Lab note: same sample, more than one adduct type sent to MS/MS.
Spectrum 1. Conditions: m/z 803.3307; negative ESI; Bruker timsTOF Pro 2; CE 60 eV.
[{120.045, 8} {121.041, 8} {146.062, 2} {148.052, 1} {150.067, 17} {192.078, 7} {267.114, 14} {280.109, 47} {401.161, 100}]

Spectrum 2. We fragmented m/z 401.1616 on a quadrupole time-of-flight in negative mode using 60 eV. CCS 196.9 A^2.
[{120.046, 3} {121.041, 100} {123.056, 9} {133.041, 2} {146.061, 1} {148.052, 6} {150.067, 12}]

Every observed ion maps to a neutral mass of 402.1690 from 803.3307 as [2M-H]-; 402.1689 from 401.1616 as [M-H]-.
Formula: C23H22N4O3
Fragments: from the [2M-H]- precursor, 401.161 C23H21N4O3-; 280.109 C16H14N3O2-; 267.114 C16H15N2O2-; 150.067 C7H8N3O-; 121.041 C6H5N2O-
Smiles: O=C(NC(CC(=O)N1CCc2nc[nH]c(=O)c2C1)c1ccccc1)c1ccccc1
